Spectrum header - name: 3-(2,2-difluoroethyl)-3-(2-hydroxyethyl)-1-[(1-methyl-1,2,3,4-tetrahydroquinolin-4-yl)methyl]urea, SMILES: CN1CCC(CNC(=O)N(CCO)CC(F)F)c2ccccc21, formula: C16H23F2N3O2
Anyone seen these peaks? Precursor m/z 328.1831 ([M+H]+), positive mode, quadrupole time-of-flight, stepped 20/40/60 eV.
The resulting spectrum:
108.0627 0.05 C4H8F2N+, 118.0658 0.10 C5H9FNO+, 120.0817 0.06, 126.0732 0.06 C4H10F2NO+, 130.0659 0.08, 131.0740 0.08, 132.0814 0.17, 144.0816 0.14, 145.0887 0.11 C10H11N+, 160.1127 0.33, 203.1186 1.00 C9H16FN2O2+, 328.1837 0.07 C16H24F2N3O2+
Ion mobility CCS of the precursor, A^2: 167.1
